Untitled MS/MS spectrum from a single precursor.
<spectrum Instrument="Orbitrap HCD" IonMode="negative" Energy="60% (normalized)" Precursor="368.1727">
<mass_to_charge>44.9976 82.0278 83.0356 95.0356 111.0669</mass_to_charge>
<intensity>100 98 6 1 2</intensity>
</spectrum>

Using [M+HCOO]-, the arithmetic 368.1727 - 44.9982 gives 323.1745 Da for M.
Accurate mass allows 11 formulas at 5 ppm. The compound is C18H21N5O (-0.4 ppm, 11 rings plus double bonds).
The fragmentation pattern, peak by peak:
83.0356 C2H3N4-, loss of C17H19NO3
82.0278 C2H2N4-, loss of C17H20NO3
Candidate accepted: CCOc1ccc(CNc2ccc(CNc3ncn[nH]3)cc2)cc1, C18H21N5O.
